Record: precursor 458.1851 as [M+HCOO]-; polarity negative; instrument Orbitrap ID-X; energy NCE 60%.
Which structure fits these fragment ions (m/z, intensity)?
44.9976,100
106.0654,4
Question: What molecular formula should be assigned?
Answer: C23H28ClN3O2
Question: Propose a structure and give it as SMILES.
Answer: CN(CCCNC(=O)C1CCCN(C(=O)c2cccc(Cl)c2)C1)c1ccccc1
